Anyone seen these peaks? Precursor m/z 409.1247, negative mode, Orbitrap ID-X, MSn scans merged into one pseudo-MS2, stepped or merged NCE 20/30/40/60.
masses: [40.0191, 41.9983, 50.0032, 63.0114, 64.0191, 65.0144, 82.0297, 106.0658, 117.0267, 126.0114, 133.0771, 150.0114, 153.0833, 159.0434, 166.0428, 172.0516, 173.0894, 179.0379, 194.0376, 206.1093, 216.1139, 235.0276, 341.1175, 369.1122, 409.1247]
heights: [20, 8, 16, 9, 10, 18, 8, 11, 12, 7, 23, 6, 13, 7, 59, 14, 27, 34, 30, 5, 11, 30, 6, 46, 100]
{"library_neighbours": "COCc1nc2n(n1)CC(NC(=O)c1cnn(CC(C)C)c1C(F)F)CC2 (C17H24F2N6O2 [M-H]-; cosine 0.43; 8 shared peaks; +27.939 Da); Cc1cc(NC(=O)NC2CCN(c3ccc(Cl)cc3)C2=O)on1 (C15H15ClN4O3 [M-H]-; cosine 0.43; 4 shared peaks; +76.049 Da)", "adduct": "[M-H]-", "candidate_formulas": "C19H21ClF2N4O2 (-0.3 ppm), C14H26F3O8P (+0.6 ppm), C12H23N6O8P (+1.2 ppm), C16H25Cl2F5N2 (+1.2 ppm), C14H30Cl2FN2O4P (+3.8 ppm); 97 CHNOPSFCl formulas within 5 ppm", "formula": "C19H21ClF2N4O2", "precursor_ion": "C19H20ClF2N4O2-", "fragments": "369.1122 C19H18ClN4O2-, 235.0276 C11H8ClN2O2-, 194.0376 C10H9ClNO-, 179.0379 C9H8ClN2-, 166.0428 C9H9ClN-", "groups": "amide; lactam; benzene ring; pyrazole; aryl chloride", "smiles": "CC(C)Cn1ncc(C(=O)NC2CCN(c3ccc(Cl)cc3)C2=O)c1C(F)F"}
